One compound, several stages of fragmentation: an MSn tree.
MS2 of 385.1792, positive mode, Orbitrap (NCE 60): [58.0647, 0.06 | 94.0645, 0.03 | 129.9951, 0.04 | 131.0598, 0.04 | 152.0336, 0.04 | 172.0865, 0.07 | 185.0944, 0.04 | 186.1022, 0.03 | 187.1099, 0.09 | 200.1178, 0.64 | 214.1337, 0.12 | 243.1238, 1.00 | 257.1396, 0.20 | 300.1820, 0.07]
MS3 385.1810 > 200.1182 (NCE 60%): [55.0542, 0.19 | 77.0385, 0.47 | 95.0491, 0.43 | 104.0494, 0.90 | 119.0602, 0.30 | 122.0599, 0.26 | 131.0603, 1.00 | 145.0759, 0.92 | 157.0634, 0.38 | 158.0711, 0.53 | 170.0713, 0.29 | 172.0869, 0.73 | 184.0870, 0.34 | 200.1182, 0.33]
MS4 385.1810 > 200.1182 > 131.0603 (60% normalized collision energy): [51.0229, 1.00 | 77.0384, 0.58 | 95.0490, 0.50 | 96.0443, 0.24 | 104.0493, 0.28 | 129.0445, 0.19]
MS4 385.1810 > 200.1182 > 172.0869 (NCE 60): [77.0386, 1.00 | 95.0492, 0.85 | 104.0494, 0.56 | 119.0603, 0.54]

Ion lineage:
C19H25N6OS+ -(C7H11N3OS)-> C12H14N3+ -(C4H7N)-> C8H7N2+
C19H25N6OS+ -(C7H11N3OS)-> C12H14N3+ -(C2H4)-> C10H10N3+
Question: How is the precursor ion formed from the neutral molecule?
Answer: [M+H]+
Question: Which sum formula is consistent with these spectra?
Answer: C19H24N6OS
Question: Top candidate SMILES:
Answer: C1CCN(c2nccc(C3CN(C)CC34CN(C(=O)c3nccs3)C4)n2)C1
Question: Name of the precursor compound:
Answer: 6-methyl-8-[2-(pyrrolidin-1-yl)pyrimidin-4-yl]-2-(1,3-thiazole-2-carbonyl)-2,6-diazaspiro[3.4]octane
